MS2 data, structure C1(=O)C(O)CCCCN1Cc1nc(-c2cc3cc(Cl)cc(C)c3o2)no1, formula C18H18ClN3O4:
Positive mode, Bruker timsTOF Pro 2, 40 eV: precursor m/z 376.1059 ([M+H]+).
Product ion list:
#m/z (Th), intensity
70.066, 4
85.066, 14
96.081, 3
114.092, 100
142.087, 22
170.083, 2
Ion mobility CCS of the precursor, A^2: 196.8
